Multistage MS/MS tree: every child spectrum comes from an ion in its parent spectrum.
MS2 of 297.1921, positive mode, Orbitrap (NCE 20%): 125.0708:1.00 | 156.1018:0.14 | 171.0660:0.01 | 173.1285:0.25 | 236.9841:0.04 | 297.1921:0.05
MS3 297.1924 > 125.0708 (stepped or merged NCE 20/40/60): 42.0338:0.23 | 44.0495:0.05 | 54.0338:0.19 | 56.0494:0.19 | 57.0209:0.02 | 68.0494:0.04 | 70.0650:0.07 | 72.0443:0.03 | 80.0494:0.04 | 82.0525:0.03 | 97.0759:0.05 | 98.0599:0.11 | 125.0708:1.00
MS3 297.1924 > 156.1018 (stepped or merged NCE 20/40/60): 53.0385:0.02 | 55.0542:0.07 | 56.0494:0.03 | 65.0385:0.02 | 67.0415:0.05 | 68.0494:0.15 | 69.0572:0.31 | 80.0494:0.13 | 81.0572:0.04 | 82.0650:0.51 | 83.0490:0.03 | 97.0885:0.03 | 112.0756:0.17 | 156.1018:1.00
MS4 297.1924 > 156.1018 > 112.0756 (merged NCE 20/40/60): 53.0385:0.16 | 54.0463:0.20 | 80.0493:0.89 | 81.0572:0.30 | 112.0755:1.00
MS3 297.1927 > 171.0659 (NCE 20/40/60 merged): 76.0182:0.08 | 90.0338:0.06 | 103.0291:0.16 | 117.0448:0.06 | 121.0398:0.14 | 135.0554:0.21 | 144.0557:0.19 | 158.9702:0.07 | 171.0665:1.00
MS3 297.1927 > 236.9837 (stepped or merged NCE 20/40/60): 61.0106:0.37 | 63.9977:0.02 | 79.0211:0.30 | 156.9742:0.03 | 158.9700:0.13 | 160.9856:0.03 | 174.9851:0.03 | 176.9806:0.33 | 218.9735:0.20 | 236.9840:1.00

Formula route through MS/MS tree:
C14H25N4O3+ -(C8H16N2O2)-> C6H9N2O+
C14H25N4O3+ -(C6H11N3O)-> C8H14NO2+ -(C2H4O)-> C6H10NO+
{"adduct": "[M+H]+", "formula": "C14H24N4O3", "smiles": "CON1CCC(CC(=O)NC(C)c2nn(C)cc2O)CC1"}
